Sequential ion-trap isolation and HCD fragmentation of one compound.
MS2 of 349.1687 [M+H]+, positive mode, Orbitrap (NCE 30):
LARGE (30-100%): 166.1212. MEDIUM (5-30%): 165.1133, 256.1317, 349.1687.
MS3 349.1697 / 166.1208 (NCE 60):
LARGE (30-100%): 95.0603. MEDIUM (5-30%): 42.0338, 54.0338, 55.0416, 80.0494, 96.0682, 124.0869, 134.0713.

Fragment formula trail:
C17H25N4O2S+, minus C9H11O2S gives C8H14N4+
Predicted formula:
C17H24N4O2S
Top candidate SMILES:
N(c1c(C)nc(N(C)C)nc1C)S(=O)(=O)c1cc(C)c(C)cc1C
